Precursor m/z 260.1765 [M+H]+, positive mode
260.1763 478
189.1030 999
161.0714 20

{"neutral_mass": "259.1685", "formula": "C15H21N3O", "fragments": "189.1030 C11H13N2O+", "smiles": "CC1CN(C(=O)c2cccnc2N2CCCCC2)C1", "instrument": "Bruker timsTOF Pro 2", "collision_energy": "20 eV", "ccs": "159.0"}
